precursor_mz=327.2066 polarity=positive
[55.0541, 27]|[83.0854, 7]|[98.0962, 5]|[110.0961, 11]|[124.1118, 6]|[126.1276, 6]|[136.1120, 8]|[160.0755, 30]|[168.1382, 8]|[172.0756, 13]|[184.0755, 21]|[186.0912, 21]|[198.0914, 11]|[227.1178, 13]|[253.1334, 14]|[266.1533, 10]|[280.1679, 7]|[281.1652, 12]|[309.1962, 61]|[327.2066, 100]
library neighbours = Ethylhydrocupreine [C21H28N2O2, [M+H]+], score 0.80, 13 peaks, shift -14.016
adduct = [M+H]+
formula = C20H26N2O2
np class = Alkaloids; Tryptophan alkaloids
smiles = CCC1CN2CCC1CC2C(O)c1ccnc2ccc(OC)cc12
name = Hydroquinine
main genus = Cinchona
instrument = Orbitrap ID-X
collision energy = NCE 45%
